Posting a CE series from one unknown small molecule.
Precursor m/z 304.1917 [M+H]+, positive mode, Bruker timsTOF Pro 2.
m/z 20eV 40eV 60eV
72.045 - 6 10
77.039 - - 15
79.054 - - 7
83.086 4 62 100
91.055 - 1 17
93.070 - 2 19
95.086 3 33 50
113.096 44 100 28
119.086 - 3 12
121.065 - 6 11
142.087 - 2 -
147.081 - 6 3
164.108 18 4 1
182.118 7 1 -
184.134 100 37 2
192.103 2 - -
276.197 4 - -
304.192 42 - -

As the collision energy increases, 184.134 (C10H18NO2+) gives way to 83.086 (C6H11+) as the dominant ion.
FORMULA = C18H25NO3
SMILES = Cc1ccc2c(c1)CN(C(=O)C1OCCC1C(C)C)CCO2
